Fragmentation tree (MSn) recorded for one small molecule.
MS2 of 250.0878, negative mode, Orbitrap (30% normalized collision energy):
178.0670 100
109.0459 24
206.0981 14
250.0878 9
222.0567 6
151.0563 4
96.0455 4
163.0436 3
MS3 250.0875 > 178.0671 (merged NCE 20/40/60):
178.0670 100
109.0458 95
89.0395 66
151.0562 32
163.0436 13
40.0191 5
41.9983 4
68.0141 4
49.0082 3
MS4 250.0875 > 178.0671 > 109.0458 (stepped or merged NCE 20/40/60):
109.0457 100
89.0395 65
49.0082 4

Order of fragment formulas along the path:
C13H13FNO3- -(C3H4O2)-> C10H9FNO- -(C3H3NO)-> C7H6F-
Which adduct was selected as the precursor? [M-H]-. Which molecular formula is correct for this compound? C13H14FNO3. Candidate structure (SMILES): Cc1cc(F)cc(C(=O)NC2(C(=O)O)CCC2)c1.
